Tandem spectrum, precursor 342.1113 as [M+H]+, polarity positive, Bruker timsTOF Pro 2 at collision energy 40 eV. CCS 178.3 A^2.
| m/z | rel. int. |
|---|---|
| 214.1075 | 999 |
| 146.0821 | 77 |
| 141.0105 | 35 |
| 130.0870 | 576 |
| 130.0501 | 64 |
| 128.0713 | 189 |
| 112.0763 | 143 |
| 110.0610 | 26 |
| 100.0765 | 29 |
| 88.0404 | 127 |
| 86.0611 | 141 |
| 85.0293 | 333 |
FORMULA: C16H20ClNO5
SMILES: N1(C(=O)CCCOc2ccccc2Cl)CCOC(CC(=O)O)C1
NAME: 2-{4-[4-(2-chlorophenoxy)butanoyl]morpholin-2-yl}acetic acid
